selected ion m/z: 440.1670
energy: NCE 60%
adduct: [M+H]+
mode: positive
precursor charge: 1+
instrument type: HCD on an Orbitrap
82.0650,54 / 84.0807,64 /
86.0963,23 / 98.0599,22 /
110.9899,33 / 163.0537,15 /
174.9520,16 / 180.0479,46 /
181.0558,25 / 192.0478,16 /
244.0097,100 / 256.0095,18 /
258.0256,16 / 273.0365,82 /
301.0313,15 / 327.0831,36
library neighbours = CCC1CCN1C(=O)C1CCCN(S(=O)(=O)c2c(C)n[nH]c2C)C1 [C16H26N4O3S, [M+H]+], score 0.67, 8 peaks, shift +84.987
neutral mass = 439.1599
candidate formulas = C20H29N3O4S2 (-0.5 ppm), C18H29ClF2N3O3P (-1.3 ppm), C20H24ClF2N5O2 (+2.4 ppm), C21H30NO5PS (+3.4 ppm), C23H28F3NS2 (-4.1 ppm); 96 CHNOPSFCl formulas within 5 ppm
formula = C20H29N3O4S2
precursor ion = C20H30N3O4S2+
fragments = 327.0831 C14H19N2O3S2+; 273.0365 C10H13N2O3S2+; 244.0097 C9H10NO3S2+; 181.0558 C9H11NOS+; 180.0479 C9H10NOS+; 110.9899 C5H3OS+; 84.0807 C5H10N+; 82.0650 C5H8N+
diagnostic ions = 84.0807 = tetrahydropyridinium (piperidine type)
smiles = O=C(NC1CCCC1)C1CCN(S(=O)(=O)c2cc(C(=O)N3CCCC3)cs2)CC1
name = N-CYCLOPENTYL-1-{[4-(PYRROLIDINE-1-CARBONYL)THIOPHEN-2-YL]SULFONYL}PIPERIDINE-4-CARBOXAMIDE
